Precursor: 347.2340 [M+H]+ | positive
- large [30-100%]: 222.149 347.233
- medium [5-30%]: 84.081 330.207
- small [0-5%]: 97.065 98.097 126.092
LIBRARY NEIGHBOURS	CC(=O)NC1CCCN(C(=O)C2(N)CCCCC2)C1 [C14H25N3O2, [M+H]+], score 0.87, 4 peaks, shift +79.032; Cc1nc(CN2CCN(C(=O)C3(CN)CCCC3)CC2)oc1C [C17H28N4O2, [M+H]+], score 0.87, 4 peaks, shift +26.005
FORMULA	C20H30N2O3
PRECURSOR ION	C20H31N2O3+
FRAGMENTS	330.207 C20H28NO3+; 222.149 C13H20NO2+; 98.097 C6H12N+; 84.081 C5H10N+
SMILES	C(N)C1(C(=O)N2CCC(Oc3ccccc3OCC)CC2)CCCC1
INSTRUMENT	Bruker timsTOF Pro 2
COLLISION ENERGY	20 eV
CCS	182.4
